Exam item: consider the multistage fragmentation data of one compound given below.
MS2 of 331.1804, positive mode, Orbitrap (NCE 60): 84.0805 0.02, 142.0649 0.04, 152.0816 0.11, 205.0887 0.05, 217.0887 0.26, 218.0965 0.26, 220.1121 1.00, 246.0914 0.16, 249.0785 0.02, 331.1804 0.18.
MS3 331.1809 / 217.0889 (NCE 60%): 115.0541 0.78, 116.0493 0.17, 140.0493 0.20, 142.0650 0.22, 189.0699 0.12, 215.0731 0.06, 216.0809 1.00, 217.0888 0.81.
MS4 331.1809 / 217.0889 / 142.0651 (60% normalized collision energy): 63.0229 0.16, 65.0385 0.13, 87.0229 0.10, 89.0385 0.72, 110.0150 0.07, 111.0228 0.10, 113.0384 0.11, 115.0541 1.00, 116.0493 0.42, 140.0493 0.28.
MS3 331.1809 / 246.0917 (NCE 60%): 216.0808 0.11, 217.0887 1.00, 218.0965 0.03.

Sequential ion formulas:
C22H23N2O+, minus C6H12NO gives C16H11N+, minus C6H3 gives C10H8N+
C22H23N2O+, minus C5H11N gives C17H12NO+
ADDUCT	[M+H]+
FORMULA	C22H22N2O
SMILES	Cc1c(-c2ccccc2)nc2ccccc2c1C(=O)N1CCCCC1
